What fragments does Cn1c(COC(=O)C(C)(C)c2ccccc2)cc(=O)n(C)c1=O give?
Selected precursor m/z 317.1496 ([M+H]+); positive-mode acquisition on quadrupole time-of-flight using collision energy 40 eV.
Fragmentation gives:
| m/z | rel. int. |
|---|---|
| 79.054 | 4 |
| 84.045 | 3 |
| 91.054 | 78 |
| 119.086 | 77 |
| 125.071 | 100 |
| 131.087 | 3 |
| 154.075 | 11 |
| 171.077 | 8 |
| 173.082 | 3 |
| 177.092 | 4 |
| 214.123 | 6 |
| 271.144 | 22 |
CCS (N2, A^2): 168.6
